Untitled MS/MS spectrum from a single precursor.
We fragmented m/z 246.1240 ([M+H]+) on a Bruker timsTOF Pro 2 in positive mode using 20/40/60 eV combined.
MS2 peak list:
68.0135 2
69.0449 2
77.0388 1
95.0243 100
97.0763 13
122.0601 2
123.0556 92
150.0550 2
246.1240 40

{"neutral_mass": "245.1164", "precursor_ion": "C13H16N3O2+", "formula": "C13H15N3O2", "smiles": "CCn1cc(C(=O)Nc2ccc(C)c(O)c2)cn1", "name": "1-ethyl-N-(3-hydroxy-4-methylphenyl)-1H-pyrazole-4-carboxamide"}
